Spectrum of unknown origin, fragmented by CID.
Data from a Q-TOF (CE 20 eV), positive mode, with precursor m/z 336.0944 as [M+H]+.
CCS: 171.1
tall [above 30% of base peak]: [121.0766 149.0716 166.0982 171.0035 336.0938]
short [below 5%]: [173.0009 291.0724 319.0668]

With [M+H]+ as the ion type, we get M = 336.0944 - 1.0073 = 335.0871.
My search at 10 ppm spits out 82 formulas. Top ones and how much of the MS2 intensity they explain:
C14H17N5OS2 -1.0 ppm, 100%
C13H13N5O6 +1.6 ppm, 100%
C16H18ClN3OS +3.6 ppm, 100%
Fragment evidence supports C16H18ClN3OS and C13H13N5O6 equally; accepted formula C16H18ClN3OS at +3.6 ppm with RDBE 9.
Main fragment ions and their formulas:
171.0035 C8H8ClS+, loss of C8H11N3O
166.0982 C8H12N3O+, loss of C8H7ClS
149.0716 C8H9N2O+, loss of C8H10ClNS
121.0766 C7H9N2+, loss of C9H10ClNOS
These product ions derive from Cc1nccc(CCC(=O)NC2CCCc3sc(Cl)cc32)n1, molecular formula C16H18ClN3OS.
